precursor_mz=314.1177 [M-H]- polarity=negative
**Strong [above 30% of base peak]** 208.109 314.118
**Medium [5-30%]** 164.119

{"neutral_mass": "315.1253", "formula": "C13H21N3O4S", "fragments": "208.109 C10H14N3O2-, 164.119 C9H14N3-", "smiles": "CCCS(=O)(=O)N1CCCC(c2nc(C(=O)O)c(C)[nH]2)C1", "instrument": "Orbitrap ID-X", "collision_energy": "NCE 20%"}
